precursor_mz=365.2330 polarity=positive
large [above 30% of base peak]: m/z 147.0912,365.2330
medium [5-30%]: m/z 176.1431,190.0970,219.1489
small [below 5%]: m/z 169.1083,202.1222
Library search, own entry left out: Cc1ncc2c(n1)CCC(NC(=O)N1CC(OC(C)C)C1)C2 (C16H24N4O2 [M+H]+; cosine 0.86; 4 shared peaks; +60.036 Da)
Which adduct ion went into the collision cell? [M+H]+
Provide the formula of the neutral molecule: C22H28N4O
2D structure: Cc1ccc(CC2CCCN2C(=O)NC2CCCc3nc(C)ncc32)cc1
Instrument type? Orbitrap ID-X
Which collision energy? NCE 20
